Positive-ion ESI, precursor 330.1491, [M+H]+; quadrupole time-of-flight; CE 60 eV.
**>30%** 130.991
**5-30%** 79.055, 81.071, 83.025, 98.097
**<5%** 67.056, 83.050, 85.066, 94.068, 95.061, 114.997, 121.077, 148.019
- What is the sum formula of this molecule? C14H23N3O4S
- SMILES: O=S(=O)(NC1CCCCC1O)c1cnn(C2CCOCC2)c1
